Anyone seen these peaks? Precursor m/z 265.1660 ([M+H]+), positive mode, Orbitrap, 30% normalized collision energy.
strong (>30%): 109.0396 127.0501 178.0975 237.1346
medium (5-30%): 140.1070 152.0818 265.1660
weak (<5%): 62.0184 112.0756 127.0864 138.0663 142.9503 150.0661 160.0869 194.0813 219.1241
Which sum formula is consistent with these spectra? C13H20N4O2. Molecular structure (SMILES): Cn1ccc(C(=O)N2CCC(N3CCOCC3)C2)n1.
